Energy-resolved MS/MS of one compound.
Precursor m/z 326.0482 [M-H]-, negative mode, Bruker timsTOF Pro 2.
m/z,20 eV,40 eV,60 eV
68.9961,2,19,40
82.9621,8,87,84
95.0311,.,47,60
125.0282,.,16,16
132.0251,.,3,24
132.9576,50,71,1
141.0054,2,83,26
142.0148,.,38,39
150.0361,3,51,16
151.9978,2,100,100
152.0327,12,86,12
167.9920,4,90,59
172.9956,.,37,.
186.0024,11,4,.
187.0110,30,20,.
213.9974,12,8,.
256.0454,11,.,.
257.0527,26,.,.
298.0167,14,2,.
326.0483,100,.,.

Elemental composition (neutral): C12H13F4NO3S. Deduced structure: O=S(=O)(c1cc(F)ccc1NCC1(O)CCC1)C(F)(F)F. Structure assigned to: 1-{[(4-fluoro-2-trifluoromethanesulfonylphenyl)amino]methyl}cyclobutan-1-ol.
